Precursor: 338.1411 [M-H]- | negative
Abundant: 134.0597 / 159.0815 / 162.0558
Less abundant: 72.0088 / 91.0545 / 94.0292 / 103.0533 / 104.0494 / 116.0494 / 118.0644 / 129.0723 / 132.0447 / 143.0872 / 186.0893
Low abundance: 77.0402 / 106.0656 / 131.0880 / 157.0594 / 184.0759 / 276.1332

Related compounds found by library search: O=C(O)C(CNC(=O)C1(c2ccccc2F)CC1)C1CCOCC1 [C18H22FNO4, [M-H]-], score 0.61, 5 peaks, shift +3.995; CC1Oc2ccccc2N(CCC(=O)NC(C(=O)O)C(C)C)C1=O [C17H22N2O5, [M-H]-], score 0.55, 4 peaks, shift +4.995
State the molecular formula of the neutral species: C20H21NO4
For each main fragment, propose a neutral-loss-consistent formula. 162.0558 C9H8NO2-, 159.0815 C11H11O-, 143.0872 C11H11-, 134.0597 C8H8NO-, 129.0723 C10H9-, 116.0494 C8H6N-, 94.0292 C5H4NO-, 91.0545 C7H7-
Anyone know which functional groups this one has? carboxylic acid, amide, benzene ring
2D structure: c1cccc(CC2CCC(C(=O)NCc3ccc(C(=O)O)cc3)O2)c1
Which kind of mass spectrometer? Bruker timsTOF Pro 2
Which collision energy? 40 eV
Collision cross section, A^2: 194.9
